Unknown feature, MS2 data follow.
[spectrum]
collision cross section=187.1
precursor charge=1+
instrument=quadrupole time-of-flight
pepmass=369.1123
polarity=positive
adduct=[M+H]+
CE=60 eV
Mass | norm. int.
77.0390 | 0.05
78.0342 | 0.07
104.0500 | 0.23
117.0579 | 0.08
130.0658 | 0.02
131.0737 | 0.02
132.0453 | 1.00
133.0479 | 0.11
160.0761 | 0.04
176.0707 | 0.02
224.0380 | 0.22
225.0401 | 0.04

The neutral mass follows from [M+H]+ as 369.1123 - 1.0073 = 368.1050 Da.
formula_candidates=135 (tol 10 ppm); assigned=C16H20N2O6S; error=+2.2 ppm; rdbe=8
Assigned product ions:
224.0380 C10H10NO3S+, loss of C6H11NO3
132.0453 C8H6NO+, loss of C8H15NO5S
117.0579 C8H7N+, loss of C8H14NO6S
104.0500 C7H6N+, loss of C9H15NO6S
78.0342 C5H4N+, loss of C11H17NO6S
Here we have 2-{4-[4-(1,1-dioxo-1lambda6,2-thiazolidin-2-yl)benzoyl]morpholin-2-yl}acetic acid, C16H20N2O6S, whose SMILES is O=C(O)CC1CN(C(=O)c2ccc(N3CCCS3(=O)=O)cc2)CCO1.
